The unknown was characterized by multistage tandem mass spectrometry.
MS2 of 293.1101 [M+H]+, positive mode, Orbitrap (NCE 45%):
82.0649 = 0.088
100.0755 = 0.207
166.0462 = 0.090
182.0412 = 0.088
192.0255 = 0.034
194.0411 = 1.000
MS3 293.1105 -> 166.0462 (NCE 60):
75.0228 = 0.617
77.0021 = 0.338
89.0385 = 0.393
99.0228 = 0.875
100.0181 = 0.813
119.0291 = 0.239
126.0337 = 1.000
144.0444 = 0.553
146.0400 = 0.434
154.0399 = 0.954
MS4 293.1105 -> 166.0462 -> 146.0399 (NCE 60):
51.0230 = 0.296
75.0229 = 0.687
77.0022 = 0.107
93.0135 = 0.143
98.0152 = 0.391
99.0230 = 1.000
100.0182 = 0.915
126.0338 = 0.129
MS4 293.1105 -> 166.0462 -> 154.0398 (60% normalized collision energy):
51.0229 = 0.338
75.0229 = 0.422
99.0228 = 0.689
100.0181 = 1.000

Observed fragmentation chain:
C15H15F2N2O2+ -(C6H9NO2)-> C9H6F2N+ -(FH)-> C9H5FN+
Q: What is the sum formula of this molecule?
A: C15H14F2N2O2
Q: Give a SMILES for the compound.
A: O=C(c1cnc2c(F)ccc(F)c2c1)N1CCCC(O)C1
